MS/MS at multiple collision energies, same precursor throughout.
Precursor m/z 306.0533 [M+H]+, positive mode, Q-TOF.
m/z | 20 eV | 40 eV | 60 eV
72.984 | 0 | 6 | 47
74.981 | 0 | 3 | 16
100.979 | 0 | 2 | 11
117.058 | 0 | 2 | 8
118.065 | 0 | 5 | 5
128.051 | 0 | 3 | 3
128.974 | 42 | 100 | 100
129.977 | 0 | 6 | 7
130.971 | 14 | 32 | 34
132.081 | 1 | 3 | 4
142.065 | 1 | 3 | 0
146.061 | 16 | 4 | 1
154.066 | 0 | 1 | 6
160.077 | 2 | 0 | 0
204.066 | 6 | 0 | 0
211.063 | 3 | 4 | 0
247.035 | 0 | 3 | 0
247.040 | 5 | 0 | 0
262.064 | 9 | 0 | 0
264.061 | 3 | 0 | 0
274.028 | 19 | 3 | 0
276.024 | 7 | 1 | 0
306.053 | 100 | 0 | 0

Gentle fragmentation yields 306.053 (C15H13ClNO4+) as the main ion, while stronger fragmentation makes 128.974 (C5H2ClO2+) the main ion.
Question: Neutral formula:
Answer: C15H12ClNO4
Question: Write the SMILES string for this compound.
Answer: COC(=O)c1ccc2c(c1)CCN2C(=O)c1ccc(Cl)o1
